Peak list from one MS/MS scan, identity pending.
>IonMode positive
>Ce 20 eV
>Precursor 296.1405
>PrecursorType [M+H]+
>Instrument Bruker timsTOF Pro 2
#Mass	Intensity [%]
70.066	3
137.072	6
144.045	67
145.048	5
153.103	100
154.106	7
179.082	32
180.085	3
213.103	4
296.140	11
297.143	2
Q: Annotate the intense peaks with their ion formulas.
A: 179.082 C9H11N2O2+, 153.103 C8H13N2O+, 144.045 C9H6NO+
Q: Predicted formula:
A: C17H17N3O2
Q: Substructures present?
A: amide; benzene ring; indole; pyrrolidine
Q: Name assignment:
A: 2-[2-(5-methyl-1,2-oxazol-3-yl)pyrrolidine-1-carbonyl]-1H-indole
Q: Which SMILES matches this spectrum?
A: Cc1cc(C2CCCN2C(=O)c2cc3ccccc3[nH]2)no1
